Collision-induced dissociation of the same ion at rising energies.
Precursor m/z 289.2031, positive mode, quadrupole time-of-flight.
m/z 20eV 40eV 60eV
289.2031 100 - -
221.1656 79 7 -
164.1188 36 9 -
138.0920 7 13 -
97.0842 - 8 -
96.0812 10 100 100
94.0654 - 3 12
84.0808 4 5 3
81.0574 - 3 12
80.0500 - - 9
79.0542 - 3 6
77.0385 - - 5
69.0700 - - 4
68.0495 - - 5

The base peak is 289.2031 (C16H25N4O+) when the collision energy is low and 96.0812 (C6H10N+) when it is high.
What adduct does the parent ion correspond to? [M+H]+. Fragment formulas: 221.1656 C13H21N2O+; 164.1188 C9H14N3+; 138.0920 C8H12NO+; 96.0812 C6H10N+; 94.0654 C6H8N+; 81.0574 C5H7N+. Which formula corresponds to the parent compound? C16H24N4O. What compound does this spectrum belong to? 5-tert-butyl-2-({2-[(1H-pyrazol-1-yl)methyl]pyrrolidin-1-yl}methyl)-1,3-oxazole. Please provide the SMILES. CC(C)(C)c1cnc(CN2CCCC2Cn2cccn2)o1.
